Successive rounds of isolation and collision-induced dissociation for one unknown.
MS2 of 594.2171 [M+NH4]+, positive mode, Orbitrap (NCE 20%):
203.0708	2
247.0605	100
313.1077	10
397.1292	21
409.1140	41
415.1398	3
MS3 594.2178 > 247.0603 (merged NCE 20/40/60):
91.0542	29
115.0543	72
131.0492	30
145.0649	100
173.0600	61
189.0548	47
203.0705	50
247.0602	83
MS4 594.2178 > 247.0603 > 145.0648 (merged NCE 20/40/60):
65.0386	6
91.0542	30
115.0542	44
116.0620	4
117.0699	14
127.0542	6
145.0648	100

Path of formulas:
C28H36NO13+ -(C15H25NO8)-> C13H11O5+ -(C3H2O4)-> C10H9O+
FORMULA: C28H32O13
NP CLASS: Shikimates and Phenylpropanoids > Lignans > Arylnaphthalene and aryltetralin lignans
NAME: (-)-beta-Peltatin-5-o-beta-D-glucopyranoside
SMILES: COc1cc(C2c3cc4c(c(OC5OC(CO)C(O)C(O)C5O)c3CC3COC(=O)C32)OCO4)cc(OC)c1OC
MAIN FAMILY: Berberidaceae
